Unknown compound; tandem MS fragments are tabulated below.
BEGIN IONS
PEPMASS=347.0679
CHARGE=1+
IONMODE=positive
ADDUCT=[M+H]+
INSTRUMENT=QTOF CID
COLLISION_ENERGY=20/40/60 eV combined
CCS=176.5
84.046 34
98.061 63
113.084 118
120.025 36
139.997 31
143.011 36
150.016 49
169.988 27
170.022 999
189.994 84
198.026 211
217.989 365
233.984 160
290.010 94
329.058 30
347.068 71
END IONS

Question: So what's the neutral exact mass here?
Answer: 346.0599
Question: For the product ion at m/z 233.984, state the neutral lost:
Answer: C6H11NO
Question: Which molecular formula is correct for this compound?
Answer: C14H13F3N2O3S
Question: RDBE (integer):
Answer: 8
Question: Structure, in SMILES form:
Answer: c1(C(F)(F)F)cc(S(=O)(=O)C(C)C(=O)NC2CC2)ccc1C#N
Question: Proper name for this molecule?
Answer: 2-[4-cyano-3-(trifluoromethyl)benzenesulfonyl]-N-cyclopropylpropanamide
